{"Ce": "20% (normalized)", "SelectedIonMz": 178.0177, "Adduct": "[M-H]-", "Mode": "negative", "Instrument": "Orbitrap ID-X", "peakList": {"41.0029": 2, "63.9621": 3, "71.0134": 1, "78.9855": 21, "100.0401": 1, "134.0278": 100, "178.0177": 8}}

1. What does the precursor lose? CO2 (carbon dioxide) to 134.0278
2. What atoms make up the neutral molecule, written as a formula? C5H9NO4S
3. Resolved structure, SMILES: CS(=O)(=O)N1CC(C(=O)O)C1
